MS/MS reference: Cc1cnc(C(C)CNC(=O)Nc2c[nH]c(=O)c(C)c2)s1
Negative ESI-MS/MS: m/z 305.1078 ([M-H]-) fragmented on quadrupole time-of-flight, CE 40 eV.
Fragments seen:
High: 123.0571 [C6H7N2O-] | Mid: 122.0486 [C6H6N2O-]; 135.0570 [C7H7N2O-]; 149.0358 [C7H5N2O2-]; 155.0640 [C7H11N2S-] | Low: 166.0615 [C7H8N3O2-]
CCS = 167.4
